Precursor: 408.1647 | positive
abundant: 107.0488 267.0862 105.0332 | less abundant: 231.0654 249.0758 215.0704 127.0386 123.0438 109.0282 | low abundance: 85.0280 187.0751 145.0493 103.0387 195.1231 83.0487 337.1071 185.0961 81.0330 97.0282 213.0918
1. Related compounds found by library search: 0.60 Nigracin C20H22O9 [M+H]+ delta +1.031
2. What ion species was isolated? [M+NH4]+
3. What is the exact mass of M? 390.1315
4. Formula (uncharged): C20H22O8
5. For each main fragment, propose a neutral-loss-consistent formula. 267.0862 C13H15O6+; 107.0488 C7H7O+; 105.0332 C7H5O+
6. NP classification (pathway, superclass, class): Shikimates and Phenylpropanoids; Phenolic acids (C6-C1); Simple phenolic acids
7. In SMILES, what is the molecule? O(c1ccccc1CO)C1OC(COC(=O)c2ccccc2)C(O)C(O)C1O
8. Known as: Populin
9. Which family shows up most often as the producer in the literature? Salicaceae
10. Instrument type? Orbitrap ID-X
11. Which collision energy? NCE 20/30/60 merged
